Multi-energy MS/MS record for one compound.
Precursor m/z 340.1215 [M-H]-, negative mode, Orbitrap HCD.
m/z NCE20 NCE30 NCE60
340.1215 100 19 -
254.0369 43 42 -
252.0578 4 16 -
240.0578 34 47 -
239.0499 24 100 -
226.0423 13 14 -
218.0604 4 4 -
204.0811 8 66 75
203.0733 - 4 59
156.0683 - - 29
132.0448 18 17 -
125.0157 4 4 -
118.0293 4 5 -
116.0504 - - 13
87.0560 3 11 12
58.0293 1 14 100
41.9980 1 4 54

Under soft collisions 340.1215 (C19H19ClN3O-) leads; under hard collisions 58.0293 (C2H4NO-) leads.
Question: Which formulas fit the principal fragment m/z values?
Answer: 252.0578 C16H11ClN-; 240.0578 C15H11ClN-; 204.0811 C15H10N-; 203.0733 C15H9N-; 156.0683 C10H8N2-; 116.0504 C8H6N-; 87.0560 C3H7N2O-; 58.0293 C2H4NO-
Question: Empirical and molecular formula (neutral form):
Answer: C19H20ClN3O
Question: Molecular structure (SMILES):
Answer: NC(=O)CCNCC(c1ccccc1Cl)c1c[nH]c2ccccc12
